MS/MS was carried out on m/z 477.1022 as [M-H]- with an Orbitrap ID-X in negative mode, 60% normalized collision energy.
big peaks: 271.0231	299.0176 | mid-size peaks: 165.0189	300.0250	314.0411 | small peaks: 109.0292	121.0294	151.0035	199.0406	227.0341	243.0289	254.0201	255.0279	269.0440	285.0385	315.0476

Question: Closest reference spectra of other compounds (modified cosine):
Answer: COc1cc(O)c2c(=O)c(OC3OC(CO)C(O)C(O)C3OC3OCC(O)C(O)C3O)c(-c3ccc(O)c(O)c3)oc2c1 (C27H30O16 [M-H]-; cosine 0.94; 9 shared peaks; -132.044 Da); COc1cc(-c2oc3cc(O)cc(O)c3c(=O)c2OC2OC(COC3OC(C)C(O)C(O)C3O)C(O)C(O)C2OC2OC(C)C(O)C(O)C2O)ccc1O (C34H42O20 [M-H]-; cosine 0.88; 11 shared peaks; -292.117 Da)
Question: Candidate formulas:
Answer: C15H27O15P (+1.5 ppm), C15H26F3N4O4PS2 (+2.0 ppm), C22H22O12 (-3.5 ppm), C19H31Cl2F2O3PS (+3.8 ppm), C17H28ClFO10S (+4.0 ppm); 223 CHNOPSFCl formulas within 5 ppm
Question: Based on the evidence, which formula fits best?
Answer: C22H22O12
Question: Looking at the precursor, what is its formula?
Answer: C22H21O12-
Question: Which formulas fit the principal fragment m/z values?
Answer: 314.0411 C16H10O7-; 300.0250 C15H8O7-; 299.0176 C15H7O7-; 285.0385 C15H9O6-; 271.0231 C14H7O6-; 255.0279 C14H7O5-; 243.0289 C13H7O5-
Question: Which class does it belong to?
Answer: Flavonoids / Flavonoid glycosides
Question: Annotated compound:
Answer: Rhamnetin 3-O-
Question: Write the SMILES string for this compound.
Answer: COc1cc(O)c2c(=O)c(OC3OC(CO)C(O)C(O)C3O)c(-c3ccc(O)c(O)c3)oc2c1
Question: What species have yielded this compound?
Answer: Oxytropis strobilacea, Oxytropis racemosa
